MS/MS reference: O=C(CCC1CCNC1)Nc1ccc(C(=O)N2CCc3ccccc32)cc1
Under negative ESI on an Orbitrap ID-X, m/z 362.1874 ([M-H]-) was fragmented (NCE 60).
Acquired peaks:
Peak m/z,Relative (%)
237.1037,26
216.1269,63
123.0323,23
122.0245,14
120.0452,23
118.0660,100
116.0503,32
92.0502,16
